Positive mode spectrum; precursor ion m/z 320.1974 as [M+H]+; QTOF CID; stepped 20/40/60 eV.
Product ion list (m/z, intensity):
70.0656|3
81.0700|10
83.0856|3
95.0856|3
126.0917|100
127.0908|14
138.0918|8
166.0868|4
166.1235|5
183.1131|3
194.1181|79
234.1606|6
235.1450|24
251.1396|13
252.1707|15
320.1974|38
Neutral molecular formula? C17H25N3O3. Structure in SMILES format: C1(=O)CN(C(=O)C2CCC(NC(=O)C3CC3)CC2)CN1C1CC1.
